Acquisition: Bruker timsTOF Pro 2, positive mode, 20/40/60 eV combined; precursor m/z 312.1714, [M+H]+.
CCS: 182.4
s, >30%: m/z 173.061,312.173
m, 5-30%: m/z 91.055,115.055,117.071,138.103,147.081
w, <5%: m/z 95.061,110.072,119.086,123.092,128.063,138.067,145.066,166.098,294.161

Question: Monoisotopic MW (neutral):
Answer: 311.1634
Question: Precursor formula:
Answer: C18H22N3O2+
Question: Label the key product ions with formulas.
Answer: 173.061 C11H9O2+; 117.071 C9H9+; 115.055 C9H7+
Question: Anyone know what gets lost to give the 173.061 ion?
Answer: C7H13N3
Question: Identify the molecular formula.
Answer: C18H21N3O2
Question: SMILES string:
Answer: CCn1nc(C)c(NC(=O)c2oc3c(C)cccc3c2C)c1C
